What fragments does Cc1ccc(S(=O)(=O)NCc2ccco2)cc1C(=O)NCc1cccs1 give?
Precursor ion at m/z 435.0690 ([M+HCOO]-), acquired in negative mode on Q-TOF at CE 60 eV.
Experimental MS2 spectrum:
<pre>
63.961 6 (O2S-)
64.971 30 (HO2S-)
79.982 4 (H2NO2S-)
82.999 27
106.066 4 (C7H8N-)
114.987 4
141.999 3
146.061 4 (C9H8NO-)
160.007 100 (C5H6NO3S-)
170.028 11 (C7H8NO2S-)
170.032 7
250.057 5
</pre>
